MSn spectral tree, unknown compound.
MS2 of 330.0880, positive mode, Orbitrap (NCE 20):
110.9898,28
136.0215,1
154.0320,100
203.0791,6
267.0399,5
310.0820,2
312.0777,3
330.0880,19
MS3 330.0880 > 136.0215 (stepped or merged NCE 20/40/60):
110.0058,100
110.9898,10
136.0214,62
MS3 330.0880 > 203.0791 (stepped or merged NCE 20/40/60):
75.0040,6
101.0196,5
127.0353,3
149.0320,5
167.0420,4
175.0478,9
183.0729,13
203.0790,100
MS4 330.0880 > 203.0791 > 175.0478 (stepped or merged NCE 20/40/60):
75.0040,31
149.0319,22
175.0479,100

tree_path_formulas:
C14H15F3N3OS+ -(C7H9F3N2O)-> C7H6NS+
C14H15F3N3OS+ -(C5H5NOS)-> C9H10F3N2+ -(C2H4)-> C7H6F3N2+
What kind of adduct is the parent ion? [M+H]+. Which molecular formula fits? C14H14F3N3OS. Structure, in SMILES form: FC(F)(F)c1cc(C2CC2)n(CCNC(=O)c2ccsc2)n1.
